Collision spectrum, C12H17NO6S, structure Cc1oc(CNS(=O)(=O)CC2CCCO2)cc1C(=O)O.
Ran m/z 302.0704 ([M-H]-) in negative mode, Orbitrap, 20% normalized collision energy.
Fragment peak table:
{"MZ": [164.038, 137.024, 110.061, 302.070, 149.027, 93.034, 258.080, 63.962, 194.118, 64.970, 164.108],
 "y": [100, 65, 62, 45, 22, 21, 8, 7, 7, 4, 3],
 "assignment": ["C5H10NO3S-", "C7H5O3-", "C6H8NO-", "C12H16NO6S-", "C5H9O3S-", "C6H5O-", "C11H16NO4S-", "O2S-", "", "HO2S-", ""]}
